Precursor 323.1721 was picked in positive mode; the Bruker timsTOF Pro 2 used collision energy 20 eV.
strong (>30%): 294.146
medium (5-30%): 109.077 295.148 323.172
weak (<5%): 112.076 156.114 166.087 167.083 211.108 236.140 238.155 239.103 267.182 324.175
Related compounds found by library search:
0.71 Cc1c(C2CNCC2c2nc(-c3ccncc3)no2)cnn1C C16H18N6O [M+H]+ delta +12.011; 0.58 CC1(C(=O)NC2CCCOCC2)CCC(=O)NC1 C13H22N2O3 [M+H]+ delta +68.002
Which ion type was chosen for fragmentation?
[M+H]+
Give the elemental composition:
C15H22N4O4
Exercise: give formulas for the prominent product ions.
294.146 C14H20N3O4+; 236.140 C12H18N3O2+; 166.087 C9H12NO2+; 156.114 C7H14N3O+; 112.076 C6H10NO+; 109.077 C6H9N2+
Structure, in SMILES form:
CCc1noc(COC2CN(C(=O)C3(C)CCC(=O)NC3)C2)n1
